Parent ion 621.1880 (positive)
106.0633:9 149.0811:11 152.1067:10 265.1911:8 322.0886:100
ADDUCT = [2M+Na]+
FORMULA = C14H18FNO3S
FRAGMENTS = 106.0633 C5H9NNa+
SMILES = O=C(CS(=O)(=O)Cc1cccc(F)c1)N1CCCCC1
INSTRUMENT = Bruker timsTOF Pro 2
COLLISION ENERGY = 60 eV
CCS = 239.5
